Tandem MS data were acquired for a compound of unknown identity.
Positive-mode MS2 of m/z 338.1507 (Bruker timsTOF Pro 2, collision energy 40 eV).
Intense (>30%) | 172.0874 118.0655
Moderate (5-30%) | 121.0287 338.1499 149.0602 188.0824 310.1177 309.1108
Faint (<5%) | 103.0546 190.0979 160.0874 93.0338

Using [M+H]+, the arithmetic 338.1507 - 1.0073 gives 337.1434 Da for M.
For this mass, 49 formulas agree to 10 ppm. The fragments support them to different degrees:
C12H19N9OS +0.3 ppm, 100%
C16H20FN3O4 -1.1 ppm, 100%
C19H19N3O3 +2.3 ppm, 100%
C17H24NO4P -2.6 ppm, 100%
Candidate C19H19N3O3 preferred (+2.3 ppm, RDBE 12); candidates such as C12H19N9OS achieve the same coverage only with more heteroatom kinds.
Identify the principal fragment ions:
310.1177 C17H16N3O3+, loss of ethylene (C2H4)
309.1108 C17H15N3O3+, loss of C2H5
188.0824 C10H10N3O+, loss of C9H10O2
172.0874 C10H10N3+, loss of C9H10O3
149.0602 C9H9O2+, loss of C10H11N3O
121.0287 C7H5O2+, loss of C12H15N3O
103.0546 C8H7+, loss of C11H13N3O3
Portions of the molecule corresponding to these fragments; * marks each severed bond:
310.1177 *Oc1ccc(C(=O)OCc2nnc(-c3ccccc3)n2C)cc1
309.1108 *Oc1ccc(C(=O)OCc2nnc(-c3ccccc3)n2C)cc1
188.0824 *OCc1nnc(-c2ccccc2)n1C
172.0874 *Cc1nnc(-c2ccccc2)n1C
Correct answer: CCOc1ccc(C(=O)OCc2nnc(-c3ccccc3)n2C)cc1 with formula C19H19N3O3
